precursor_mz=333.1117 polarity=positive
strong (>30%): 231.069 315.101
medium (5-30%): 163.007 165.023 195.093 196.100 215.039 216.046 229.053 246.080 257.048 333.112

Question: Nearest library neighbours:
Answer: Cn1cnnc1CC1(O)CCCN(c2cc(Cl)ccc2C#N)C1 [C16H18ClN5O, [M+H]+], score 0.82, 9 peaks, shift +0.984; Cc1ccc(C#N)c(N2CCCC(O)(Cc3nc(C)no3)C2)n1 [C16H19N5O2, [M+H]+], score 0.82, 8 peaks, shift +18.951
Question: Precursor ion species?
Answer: [M+H]+
Question: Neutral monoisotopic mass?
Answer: 332.1040
Question: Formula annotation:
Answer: C16H17ClN4O2
Question: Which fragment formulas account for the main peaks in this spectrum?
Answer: 315.101 C16H16ClN4O+, 246.080 C13H13ClN3+, 231.069 C13H12ClN2+, 215.039 C12H8ClN2+, 163.007 C8H4ClN2+
Question: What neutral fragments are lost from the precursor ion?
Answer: H2O (water) to 315.101
Question: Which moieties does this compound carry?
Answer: alcohol; aniline nitrogen; nitrile; benzene ring; piperidine; aryl chloride
Question: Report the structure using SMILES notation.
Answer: Cc1noc(CC2(O)CCCN(c3cc(Cl)ccc3C#N)C2)n1
Question: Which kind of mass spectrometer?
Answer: Bruker timsTOF Pro 2
Question: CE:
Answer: 20/40/60 eV combined
Question: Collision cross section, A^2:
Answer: 171.5
